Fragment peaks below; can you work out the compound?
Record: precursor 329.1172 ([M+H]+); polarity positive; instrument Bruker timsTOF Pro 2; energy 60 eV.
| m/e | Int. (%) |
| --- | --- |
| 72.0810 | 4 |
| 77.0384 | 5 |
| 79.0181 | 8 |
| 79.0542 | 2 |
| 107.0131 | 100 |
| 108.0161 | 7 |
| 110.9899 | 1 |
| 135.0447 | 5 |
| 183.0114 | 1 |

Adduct [M+H]+ -> M = 329.1172 - 1.0073 = 328.1099 Da
Accurate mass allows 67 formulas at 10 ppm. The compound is C14H20N2O5S (+1.9 ppm, 6 rings plus double bonds).
Observed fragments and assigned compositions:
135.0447 C8H7O2+, loss of C6H14N2O3S
107.0131 C6H3O2+, loss of C8H18N2O3S
79.0181 C5H3O+, loss of C9H18N2O4S
77.0384 C6H5+, loss of C8H16N2O5S; phenyl
72.0810 C4H10N+, loss of C10H11NO5S; valine immonium
Substructures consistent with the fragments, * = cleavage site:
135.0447 *c1cccc2c1OCCO2
72.0810 *NC(*)C(C)C
Identified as CNC(=O)C(NS(=O)(=O)c1cccc2c1OCCO2)C(C)C (molecular formula C14H20N2O5S).
